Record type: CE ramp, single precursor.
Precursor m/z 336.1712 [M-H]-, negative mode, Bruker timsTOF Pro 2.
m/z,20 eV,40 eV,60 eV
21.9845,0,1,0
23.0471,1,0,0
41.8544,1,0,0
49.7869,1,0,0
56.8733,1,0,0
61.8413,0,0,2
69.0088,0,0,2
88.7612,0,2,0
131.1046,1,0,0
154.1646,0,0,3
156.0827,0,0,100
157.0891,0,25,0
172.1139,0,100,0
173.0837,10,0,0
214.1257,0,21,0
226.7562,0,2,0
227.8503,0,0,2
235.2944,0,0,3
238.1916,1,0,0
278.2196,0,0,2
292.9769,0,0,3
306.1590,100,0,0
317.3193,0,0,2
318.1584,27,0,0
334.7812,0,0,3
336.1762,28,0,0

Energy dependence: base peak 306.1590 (C19H20N3O-) at low CE -> 156.0827 (C11H10N-) at high CE.
Write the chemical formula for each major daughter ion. 318.1584 C20H20N3O-, 306.1590 C19H20N3O-, 214.1257 C14H16NO-, 172.1139 C12H14N-, 157.0891 C11H11N-, 156.0827 C11H10N-. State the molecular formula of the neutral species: C20H23N3O2. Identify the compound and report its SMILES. c1ccncc1C(CO)NC(=O)c1cc2cc(C(C)(C)C)ccc2[nH]1.
